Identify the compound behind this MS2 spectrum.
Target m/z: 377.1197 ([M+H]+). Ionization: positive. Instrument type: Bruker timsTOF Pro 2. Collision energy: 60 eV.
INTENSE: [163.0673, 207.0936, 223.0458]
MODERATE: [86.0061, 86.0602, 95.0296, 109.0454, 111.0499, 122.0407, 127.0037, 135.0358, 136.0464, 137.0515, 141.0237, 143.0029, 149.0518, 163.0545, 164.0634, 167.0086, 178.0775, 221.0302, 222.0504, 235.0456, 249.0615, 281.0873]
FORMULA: C16H17FN6O2S
GROUPS: aniline nitrogen, thioether, benzene ring, morpholine, aryl fluoride
SMILES: Cc1nc(CSc2nnc(N3CCOCC3)n2-c2cccc(F)c2)no1
